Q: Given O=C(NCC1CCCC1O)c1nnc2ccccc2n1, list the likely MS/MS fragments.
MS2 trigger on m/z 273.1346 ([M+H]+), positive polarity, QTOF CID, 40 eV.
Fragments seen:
Large: 102.0341, 130.0403 [C7H4N3+], 158.0354 [C8H4N3O+]. Medium: 75.0231, 79.0545 [C6H7+], 81.0701 [C6H9+], 175.0614 [C8H7N4O+], 187.0605 [C9H7N4O+].
